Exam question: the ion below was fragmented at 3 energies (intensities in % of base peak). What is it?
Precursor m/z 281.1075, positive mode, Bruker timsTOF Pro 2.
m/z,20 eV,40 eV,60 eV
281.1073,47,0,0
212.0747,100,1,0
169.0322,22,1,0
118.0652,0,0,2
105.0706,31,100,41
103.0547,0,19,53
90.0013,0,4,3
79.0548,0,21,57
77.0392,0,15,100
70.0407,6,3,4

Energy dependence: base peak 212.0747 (C10H14NO2S+) at low CE -> 77.0392 (C6H5+) at high CE.
1. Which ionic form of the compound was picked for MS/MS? [M+H]+
2. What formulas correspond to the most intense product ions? 212.0747 C10H14NO2S+, 169.0322 C8H9O2S+, 105.0706 C8H9+, 103.0547 C8H7+, 79.0548 C6H7+, 77.0392 C6H5+
3. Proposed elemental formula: C12H16N4O2S
4. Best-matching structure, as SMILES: CCc1ccccc1S(=O)(=O)NCCn1cnnc1
